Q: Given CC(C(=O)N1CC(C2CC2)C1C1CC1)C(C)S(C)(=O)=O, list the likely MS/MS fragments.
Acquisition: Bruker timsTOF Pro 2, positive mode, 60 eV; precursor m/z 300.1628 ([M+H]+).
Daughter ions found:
83.049  1.00 "C5H7O+"; 77.039  0.99 "C6H5+"; 91.055  0.52 "C7H7+"; 79.055  0.34 "C6H7+"; 81.002  0.17 "CH5O2S+"; 68.051  0.16 "C4H6N+"; 103.055  0.15 "C8H7+"; 80.050  0.13 "C5H6N+"
CCS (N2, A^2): 168.1
